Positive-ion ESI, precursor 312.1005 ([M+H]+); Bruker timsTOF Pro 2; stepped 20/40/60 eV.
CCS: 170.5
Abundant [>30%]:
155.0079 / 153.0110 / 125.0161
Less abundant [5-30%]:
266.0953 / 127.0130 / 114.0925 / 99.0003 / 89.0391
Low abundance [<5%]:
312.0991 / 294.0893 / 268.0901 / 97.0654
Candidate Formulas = C14H18FN3S2 (+1.9 ppm), C15H18ClNO4 (+2.5 ppm), C13H20ClF2NOS (+3.2 ppm), C11H22NO5PS (-7.7 ppm), C16H13N3O4 (+8.4 ppm); 49 CHNOPSFCl formulas within 10 ppm
Formula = C15H18ClNO4
Smiles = Cc1cc(C(=O)NC(C(=O)O)C2CCOCC2)ccc1Cl
